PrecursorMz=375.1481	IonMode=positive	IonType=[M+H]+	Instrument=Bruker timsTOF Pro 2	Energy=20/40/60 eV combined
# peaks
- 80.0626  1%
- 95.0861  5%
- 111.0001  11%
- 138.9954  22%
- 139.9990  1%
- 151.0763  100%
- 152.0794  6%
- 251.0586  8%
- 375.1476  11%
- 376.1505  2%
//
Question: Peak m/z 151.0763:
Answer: C9H11O2+
Question: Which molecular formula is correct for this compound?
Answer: C20H23ClN2O3
Question: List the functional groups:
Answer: amide, benzene ring, piperazine, furan, aryl chloride
Question: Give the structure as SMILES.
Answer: CCc1cc(C(=O)N2CCN(C(=O)c3cccc(Cl)c3)CC2)oc1CC
